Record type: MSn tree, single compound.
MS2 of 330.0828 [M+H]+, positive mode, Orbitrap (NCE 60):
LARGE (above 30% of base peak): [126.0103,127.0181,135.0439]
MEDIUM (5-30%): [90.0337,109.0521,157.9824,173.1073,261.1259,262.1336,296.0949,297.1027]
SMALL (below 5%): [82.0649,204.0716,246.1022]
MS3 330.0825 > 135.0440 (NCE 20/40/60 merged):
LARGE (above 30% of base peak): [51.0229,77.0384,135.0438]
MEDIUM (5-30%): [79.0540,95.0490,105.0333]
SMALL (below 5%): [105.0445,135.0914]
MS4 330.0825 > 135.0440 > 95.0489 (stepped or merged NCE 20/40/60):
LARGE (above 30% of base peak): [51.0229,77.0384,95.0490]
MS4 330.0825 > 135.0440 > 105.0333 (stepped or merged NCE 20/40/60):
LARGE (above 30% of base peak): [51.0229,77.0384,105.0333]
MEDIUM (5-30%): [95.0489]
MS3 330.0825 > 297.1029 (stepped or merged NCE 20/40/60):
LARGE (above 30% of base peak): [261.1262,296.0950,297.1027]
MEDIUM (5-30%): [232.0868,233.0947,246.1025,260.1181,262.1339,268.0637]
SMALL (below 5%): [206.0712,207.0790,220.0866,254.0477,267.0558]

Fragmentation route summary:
C17H17ClN3S+ -(HS)-> C17H16ClN3+
1. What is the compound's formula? C17H16ClN3S
2. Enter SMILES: N#Cc1cc2c(nc1SCc1ccc(Cl)nc1)CCCCC2
